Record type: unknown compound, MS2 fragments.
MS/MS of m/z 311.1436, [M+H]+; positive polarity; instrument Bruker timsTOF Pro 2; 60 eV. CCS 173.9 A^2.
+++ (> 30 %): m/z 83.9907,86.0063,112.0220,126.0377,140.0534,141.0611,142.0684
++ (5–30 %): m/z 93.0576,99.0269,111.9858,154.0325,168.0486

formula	C15H22N2O3S
groups	carboxylic acid, amide, thiazole
smiles	CC(CN(C(=O)c1cnc(C(C)(C)C)s1)C1CC1)C(=O)O
